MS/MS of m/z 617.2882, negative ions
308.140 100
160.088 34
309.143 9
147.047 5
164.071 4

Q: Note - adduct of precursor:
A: [2M-H]-
Q: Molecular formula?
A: C18H19N3O2
Q: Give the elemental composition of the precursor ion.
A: C36H37N6O4-
Q: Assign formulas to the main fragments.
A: 308.140 C18H18N3O2-; 164.071 C9H10NO2-; 160.088 C9H10N3-; 147.047 C9H7O2-
Q: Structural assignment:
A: C(C)(NC(=O)CCc1ccccc1O)c1nc2ccccc2[nH]1
Q: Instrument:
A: Bruker timsTOF Pro 2
Q: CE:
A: 20/40/60 eV combined
Q: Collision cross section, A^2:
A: 243.5
